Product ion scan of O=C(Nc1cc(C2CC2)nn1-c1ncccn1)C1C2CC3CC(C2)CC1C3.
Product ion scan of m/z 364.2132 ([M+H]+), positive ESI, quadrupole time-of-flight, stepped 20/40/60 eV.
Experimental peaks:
tall (over 30%): 135.1178 [C10H15+]; 202.1097 [C10H12N5+]; 364.2136 [C21H26N5O+]. medium (5 to 30%): 93.0704 [C7H9+]. short (up to 5%): 79.0549 [C6H7+]; 107.0864 [C8H11+]; 185.0832 [C10H9N4+].
CCS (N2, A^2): 193.5
